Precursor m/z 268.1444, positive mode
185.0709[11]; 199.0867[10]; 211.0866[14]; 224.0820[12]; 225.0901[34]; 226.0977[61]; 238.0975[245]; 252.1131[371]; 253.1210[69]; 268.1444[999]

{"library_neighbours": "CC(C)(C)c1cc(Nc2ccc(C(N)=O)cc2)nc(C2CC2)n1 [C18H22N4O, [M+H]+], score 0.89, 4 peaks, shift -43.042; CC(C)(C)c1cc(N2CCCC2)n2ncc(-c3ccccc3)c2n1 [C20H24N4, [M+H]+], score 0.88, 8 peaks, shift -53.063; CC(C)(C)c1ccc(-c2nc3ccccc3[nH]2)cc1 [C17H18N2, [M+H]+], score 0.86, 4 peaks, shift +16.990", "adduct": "[M+H]+", "neutral_mass": "267.1372", "formula": "C16H17N3O", "neutral_losses": "CH3 (a methyl radical) to 253.1210", "rdbe": "10", "groups": "phenol; benzene ring; pyridine; imidazole", "smiles": "CC(C)c1cc(-c2cncn2C)c2cccc(O)c2n1", "instrument": "Orbitrap ID-X", "collision_energy": "merged NCE 20/60"}
